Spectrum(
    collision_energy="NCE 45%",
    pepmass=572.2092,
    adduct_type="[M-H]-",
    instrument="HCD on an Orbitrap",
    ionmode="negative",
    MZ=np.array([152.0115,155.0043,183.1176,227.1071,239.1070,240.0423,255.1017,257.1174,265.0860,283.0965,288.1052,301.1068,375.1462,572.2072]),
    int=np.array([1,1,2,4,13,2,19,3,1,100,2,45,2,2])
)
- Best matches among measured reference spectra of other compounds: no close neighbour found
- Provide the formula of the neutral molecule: C33H35NO6S
- Assign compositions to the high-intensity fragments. 283.0965 C17H15O4-; 255.1017 C16H15O3-; 239.1070 C16H15O2-
- Ontology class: Anilides
- Putative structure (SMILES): CC(C)c1ccccc1Cc1cc(C(=O)Nc2ccc(S(=O)(=O)c3ccccc3C(C)(C)C)cc2)c(O)c(O)c1O
- Identify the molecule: TW-37
